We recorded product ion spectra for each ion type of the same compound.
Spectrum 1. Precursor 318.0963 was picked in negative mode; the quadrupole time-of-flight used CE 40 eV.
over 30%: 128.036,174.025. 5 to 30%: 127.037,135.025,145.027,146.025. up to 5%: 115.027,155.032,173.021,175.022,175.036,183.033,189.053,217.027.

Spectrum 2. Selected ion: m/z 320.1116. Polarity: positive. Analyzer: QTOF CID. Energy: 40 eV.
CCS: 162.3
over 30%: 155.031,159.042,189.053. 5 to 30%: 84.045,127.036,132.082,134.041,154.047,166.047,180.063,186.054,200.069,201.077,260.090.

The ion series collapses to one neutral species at 319.1036 from 318.0963 as [M-H]-, 319.1043 from 320.1116 as [M+H]+.
formula	C14H16F3NO4
fragments	from the [M+H]+ precursor, 260.090 C12H13F3NO2+, 189.053 C9H8F3O+, 186.054 C9H7F3N+, 159.042 C8H6F3+, 84.045 C4H6NO+
smiles	COC(C(=O)NC1COCC1O)c1ccccc1C(F)(F)F
